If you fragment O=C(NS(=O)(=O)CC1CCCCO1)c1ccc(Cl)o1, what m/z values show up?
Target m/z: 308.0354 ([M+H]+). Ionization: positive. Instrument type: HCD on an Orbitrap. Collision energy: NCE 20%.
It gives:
>30%:
81.0696 [C6H9+], 128.9736 [C5H2ClO2+]
5-30%:
97.0645 [C6H9O+], 99.0802 [C6H11O+], 146.0003 [C5H5ClNO2+], 163.0424 [C6H11O3S+]
<5%:
58.0649
